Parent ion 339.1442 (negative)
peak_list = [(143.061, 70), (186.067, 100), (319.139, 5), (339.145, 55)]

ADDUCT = [M-H]-
NEUTRAL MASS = 340.1511
CANDIDATE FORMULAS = C12H25ClN4O5 (+0.4 ppm), C16H19F3N4O (+1.1 ppm), C10H21FN6O6 (+2.4 ppm), C9H16F4N10 (+5.7 ppm), C15H29FO3S2 (-8.1 ppm); 53 CHNOPSFCl formulas within 10 ppm
FORMULA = C16H19F3N4O
FRAGMENTS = 319.139 C16H17F2N4O-, 186.067 C10H8N3O-, 143.061 C9H7N2-
SMILES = c1cccc2[nH]c(C(C)NC(=O)N3CCCC(C(F)(F)F)C3)nc12
INSTRUMENT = Bruker timsTOF Pro 2
COLLISION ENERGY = 20 eV
CCS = 179.9
